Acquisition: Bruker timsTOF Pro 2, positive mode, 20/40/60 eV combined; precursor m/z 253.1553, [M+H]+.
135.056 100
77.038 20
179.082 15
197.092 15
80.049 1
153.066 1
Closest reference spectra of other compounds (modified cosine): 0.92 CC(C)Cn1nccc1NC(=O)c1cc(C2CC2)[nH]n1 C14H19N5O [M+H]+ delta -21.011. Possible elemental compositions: C13H20N2O3 (+2.5 ppm), C12H25ClO3 (-4.8 ppm), C11H17FN6 (-7.3 ppm); 10 CHNOPSFCl formulas within 10 ppm. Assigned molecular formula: C13H20N2O3. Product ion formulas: 197.092 C9H13N2O3+, 179.082 C9H11N2O2+, 135.056 C7H7N2O+. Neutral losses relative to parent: C4H8 (butene) to 197.092. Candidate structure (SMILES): CC(C)(C)n1nc(C(=O)OCCO)cc1C1CC1.
